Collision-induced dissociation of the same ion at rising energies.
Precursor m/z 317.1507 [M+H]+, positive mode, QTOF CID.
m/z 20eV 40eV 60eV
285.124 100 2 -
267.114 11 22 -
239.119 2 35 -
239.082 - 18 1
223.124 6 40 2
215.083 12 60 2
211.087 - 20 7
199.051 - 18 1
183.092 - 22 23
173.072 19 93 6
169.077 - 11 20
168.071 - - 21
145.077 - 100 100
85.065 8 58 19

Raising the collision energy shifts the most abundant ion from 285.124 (C16H17N2O3+) to 145.077 (C9H9N2+).
{"formula": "C17H20N2O4", "smiles": "c12ccccc1n(C)c(C(=O)OC)c2NC(=O)C1CCCCO1"}
